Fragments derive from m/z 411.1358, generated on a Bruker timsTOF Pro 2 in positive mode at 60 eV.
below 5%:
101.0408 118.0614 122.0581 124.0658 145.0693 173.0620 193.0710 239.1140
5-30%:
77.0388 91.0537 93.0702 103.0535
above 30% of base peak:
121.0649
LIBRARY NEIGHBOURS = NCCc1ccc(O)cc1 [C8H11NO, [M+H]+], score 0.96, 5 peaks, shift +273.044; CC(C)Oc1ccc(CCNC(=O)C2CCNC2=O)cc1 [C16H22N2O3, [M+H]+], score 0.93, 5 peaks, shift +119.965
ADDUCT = [M+Na]+
NEUTRAL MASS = 388.1457
CANDIDATE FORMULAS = C20H24N2O4S (+2.3 ppm), C10H22F6N6OS (-3.7 ppm), C19H27F2O2PS (+7.3 ppm); 125 CHNOPSFCl formulas within 10 ppm
FORMULA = C20H24N2O4S
DIAGNOSTIC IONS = 91.0537 = benzyl/tropylium, 77.0388 = phenyl
SMILES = CC(C)Oc1ccc(C(C)NS(=O)(=O)c2ccc3c(c2)C(=O)NCC3)cc1
